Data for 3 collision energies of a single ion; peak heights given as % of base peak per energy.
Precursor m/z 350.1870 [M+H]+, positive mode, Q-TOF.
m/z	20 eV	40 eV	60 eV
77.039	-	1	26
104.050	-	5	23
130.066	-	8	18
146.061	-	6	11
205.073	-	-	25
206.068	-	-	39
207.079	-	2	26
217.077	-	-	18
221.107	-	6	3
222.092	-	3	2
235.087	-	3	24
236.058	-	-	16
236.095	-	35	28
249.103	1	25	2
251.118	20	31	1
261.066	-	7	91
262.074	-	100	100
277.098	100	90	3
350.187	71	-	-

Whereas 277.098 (C17H13N2O2+) is the most intense fragment under gentle conditions, 262.074 (C16H10N2O2+) prevails under harsh ones.
{"fragments": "277.098 C17H13N2O2+; 262.074 C16H10N2O2+; 261.066 C16H9N2O2+; 251.118 C16H15N2O+; 249.103 C16H13N2O+; 236.095 C15H12N2O+; 235.087 C15H11N2O+; 217.077 C15H9N2+", "formula": "C21H23N3O2", "smiles": "c1cccc(-n2cc(C(=O)NC(C)CC)c(-c3ccccc3OC)n2)c1", "name": "N-(butan-2-yl)-3-(2-methoxyphenyl)-1-phenyl-1H-pyrazole-4-carboxamide"}
